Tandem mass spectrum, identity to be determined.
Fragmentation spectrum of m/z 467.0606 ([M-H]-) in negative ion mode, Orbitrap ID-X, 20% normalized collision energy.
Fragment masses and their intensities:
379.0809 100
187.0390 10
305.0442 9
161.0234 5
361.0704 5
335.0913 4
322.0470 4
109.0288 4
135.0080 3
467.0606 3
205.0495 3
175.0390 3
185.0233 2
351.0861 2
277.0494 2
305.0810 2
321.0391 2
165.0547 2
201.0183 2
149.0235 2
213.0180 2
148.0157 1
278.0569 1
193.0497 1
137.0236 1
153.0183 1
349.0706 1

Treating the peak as [M-H]- leaves a neutral of 467.0606 + 1.0073 = 468.0679 Da.
5 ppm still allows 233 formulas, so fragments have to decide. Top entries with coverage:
C24H17FO7S -0.1 ppm, 100%
C22H19F3O4S2 +0.4 ppm, 100%
C23H16O11 -3.0 ppm, 100%
Equal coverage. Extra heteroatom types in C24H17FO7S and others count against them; C23H16O11 stands (-3.0 ppm, RDBE 16).
Explaining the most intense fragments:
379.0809 C21H15O7-, loss of C2O4
361.0704 C21H13O6-, loss of C2H2O5
335.0913 C20H15O5-, loss of C3O6
187.0390 C11H7O3-, loss of C12H8O8
161.0234 C9H5O3-, loss of C14H10O8
Fragment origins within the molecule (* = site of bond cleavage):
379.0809 *c1cc(=O)c2c(OCC(O)COc3cccc4oc(*)cc(=O)c34)cccc2o1
So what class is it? 1-benzopyrans
Top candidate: cromolyn, C23H16O11, SMILES O=C(O)c1cc(=O)c2c(OCC(O)COc3cccc4oc(C(=O)O)cc(=O)c34)cccc2o1
